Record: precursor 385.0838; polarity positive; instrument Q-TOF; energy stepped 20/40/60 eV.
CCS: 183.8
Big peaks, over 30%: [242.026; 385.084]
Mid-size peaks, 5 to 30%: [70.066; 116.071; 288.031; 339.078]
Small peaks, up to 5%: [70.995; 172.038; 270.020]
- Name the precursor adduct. [M+H]+
- Write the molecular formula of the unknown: C17H15F3N2O3S
- Determine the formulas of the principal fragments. 339.078 C16H14F3N2OS+; 116.071 C5H10NO2+; 70.066 C4H8N+
- Identify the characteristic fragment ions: 70.066 = pyrrolinium (proline/pyrrolidine immonium)
- Structural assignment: O=C(O)C1CCCN1C(=O)Cc1csc(-c2cccc(C(F)(F)F)c2)n1
